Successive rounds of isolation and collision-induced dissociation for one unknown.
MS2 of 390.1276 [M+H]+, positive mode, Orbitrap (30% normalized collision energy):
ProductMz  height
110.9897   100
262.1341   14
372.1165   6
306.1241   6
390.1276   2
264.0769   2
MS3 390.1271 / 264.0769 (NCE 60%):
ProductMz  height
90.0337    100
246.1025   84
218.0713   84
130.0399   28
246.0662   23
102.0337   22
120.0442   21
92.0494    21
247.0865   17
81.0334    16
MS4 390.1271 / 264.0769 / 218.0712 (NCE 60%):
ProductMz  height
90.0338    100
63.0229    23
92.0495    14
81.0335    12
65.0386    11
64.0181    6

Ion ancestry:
C22H20N3O2S+, minus C7H10S gives C15H10N3O2+, minus CH2O2 gives C14H8N3+
FORMULA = C22H19N3O2S
CLASS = Benzenoids > Benzene and substituted derivatives > Anilides
SMILES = CC(C)c1ccc(NC(=O)c2cccs2)c(-c2nc3ccccc3[nH]c2=O)c1
